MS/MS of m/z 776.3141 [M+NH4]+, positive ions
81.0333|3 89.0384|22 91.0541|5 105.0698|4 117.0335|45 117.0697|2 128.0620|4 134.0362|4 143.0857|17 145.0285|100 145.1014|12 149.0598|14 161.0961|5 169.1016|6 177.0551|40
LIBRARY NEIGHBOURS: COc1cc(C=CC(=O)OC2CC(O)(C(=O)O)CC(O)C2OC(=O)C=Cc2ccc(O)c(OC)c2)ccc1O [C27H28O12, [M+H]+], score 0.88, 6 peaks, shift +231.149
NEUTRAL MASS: 758.2786
FORMULA: C38H46O16
FRAGMENTS: 177.0551 C10H9O3+, 169.1016 C13H13+, 149.0598 C9H9O2+, 145.1014 C11H13+, 145.0285 C9H5O2+, 143.0857 C11H11+, 117.0335 C8H5O+, 89.0384 C7H5+
SMILES: COc1cc(C=CC(=O)OC2CC(OC(C)=O)C(OC(C)=O)C3C2CCC2C(=O)OC(c4ccoc4)CC23C)ccc1OC1OC(CO)C(O)C(O)C1O
INSTRUMENT: Orbitrap ID-X
COLLISION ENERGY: NCE 60%
